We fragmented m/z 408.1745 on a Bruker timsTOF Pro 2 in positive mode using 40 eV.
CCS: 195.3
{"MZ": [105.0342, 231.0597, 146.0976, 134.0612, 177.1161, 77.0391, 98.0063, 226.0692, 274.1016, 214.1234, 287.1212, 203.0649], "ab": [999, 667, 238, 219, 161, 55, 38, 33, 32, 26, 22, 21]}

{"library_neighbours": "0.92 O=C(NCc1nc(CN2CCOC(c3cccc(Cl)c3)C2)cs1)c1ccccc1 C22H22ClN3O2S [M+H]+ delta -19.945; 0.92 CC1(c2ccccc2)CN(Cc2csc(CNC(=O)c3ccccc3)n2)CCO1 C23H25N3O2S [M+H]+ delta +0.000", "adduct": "[M+H]+", "formula": "C23H25N3O2S", "fragments": "231.0597 C12H11N2OS+, 177.1161 C11H15NO+, 146.0976 C10H12N+, 134.0612 C8H8NO+, 105.0342 C7H5O+", "rdbe": "13", "groups": "amide; tertiary amine; benzene ring; morpholine; thiazole", "smiles": "Cc1ccccc1C1CN(Cc2csc(CNC(=O)c3ccccc3)n2)CCO1"}
